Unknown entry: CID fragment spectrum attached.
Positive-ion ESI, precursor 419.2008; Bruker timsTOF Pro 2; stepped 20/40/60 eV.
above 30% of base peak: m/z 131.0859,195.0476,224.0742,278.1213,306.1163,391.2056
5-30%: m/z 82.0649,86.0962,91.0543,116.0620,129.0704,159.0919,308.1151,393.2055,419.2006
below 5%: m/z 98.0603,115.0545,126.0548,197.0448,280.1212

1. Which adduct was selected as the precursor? [M+H-NH3]+
2. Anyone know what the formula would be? C22H33N3O4S
3. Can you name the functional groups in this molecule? amide; sulfonamide; benzene ring; piperidine
4. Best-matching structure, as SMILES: CC(C)(C)C(NC(=O)C1CCN(S(=O)(=O)c2ccc3c(c2)CCCC3)CC1)C(N)=O
5. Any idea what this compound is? (2S)-3,3-dimethyl-2-{[1-(5,6,7,8-tetrahydronaphthalene-2-sulfonyl)piperidin-4-yl]formamido}butanamide
